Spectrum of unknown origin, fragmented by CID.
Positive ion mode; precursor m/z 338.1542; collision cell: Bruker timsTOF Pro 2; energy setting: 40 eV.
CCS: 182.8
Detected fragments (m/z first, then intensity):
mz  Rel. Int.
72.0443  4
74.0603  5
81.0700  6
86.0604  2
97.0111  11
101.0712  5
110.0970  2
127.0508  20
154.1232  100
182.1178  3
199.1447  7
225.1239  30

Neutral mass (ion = [M+H]+): 338.1542 - 1.0073 = 337.1469 Da.
Elemental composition C16H23N3O3S (+2.7 ppm, RDBE 7), picked from 47 formulas within 10 ppm.
Top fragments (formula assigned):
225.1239 C11H17N2O3+, loss of C5H7NS
199.1447 C10H19N2O2+, loss of C6H5NOS
154.1232 C9H16NO+, loss of C7H8N2O2S
127.0508 C5H7N2O2+, loss of C11H17NOS
97.0111 C5H5S+, loss of C11H19N3O3
Proposed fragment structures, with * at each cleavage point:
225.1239 *C(=O)NC(=O)CN1CCOC2CCCCC21
199.1447 *NC(=O)CN1CCOC2CCCCC21
154.1232 *CN1CCOC2CCCCC21
97.0111 *Cc1cccs1
ID: O=C(CN1CCOC2CCCCC21)NC(=O)NCc1cccs1  FORMULA: C16H23N3O3S
